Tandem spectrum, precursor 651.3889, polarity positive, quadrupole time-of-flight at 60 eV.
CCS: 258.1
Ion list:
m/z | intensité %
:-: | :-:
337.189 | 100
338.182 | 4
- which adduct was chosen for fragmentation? [2M+Na]+
- Give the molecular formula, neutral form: C19H26N2O2
- Parent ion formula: C38H52N4NaO4+
- Identify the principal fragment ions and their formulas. 337.189 C19H26N2NaO2+
